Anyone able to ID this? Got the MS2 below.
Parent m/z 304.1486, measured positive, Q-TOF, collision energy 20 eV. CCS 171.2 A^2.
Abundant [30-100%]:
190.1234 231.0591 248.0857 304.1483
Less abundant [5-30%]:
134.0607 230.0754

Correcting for [M+H]+, the parent compound comes out at 304.1486 - 1.0073 = 303.1413 Da.
Against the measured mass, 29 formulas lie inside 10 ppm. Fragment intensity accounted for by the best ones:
C11H16F3N7 -2.0 ppm, 100%
C10H20F3N3O4 +2.4 ppm, 100%
C16H21N3OS +2.6 ppm, 100%
C13H19F2N3O3 +6.2 ppm, 100%
Both C16H21N3OS and C11H16F3N7 account for the product ions equally. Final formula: C16H21N3OS (+2.6 ppm, RDBE 8).
Product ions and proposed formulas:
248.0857 C12H14N3OS+, loss of butene (C4H8)
231.0591 C12H11N2OS+, loss of C4H11N
230.0754 C12H12N3S+, loss of C4H10O
190.1234 C12H16NO+, loss of C4H6N2S
134.0607 C8H8NO+, loss of C8H14N2S
This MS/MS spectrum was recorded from Cn1ccnc1SCc1cccc(C(=O)NC(C)(C)C)c1, which has the formula C16H21N3OS.
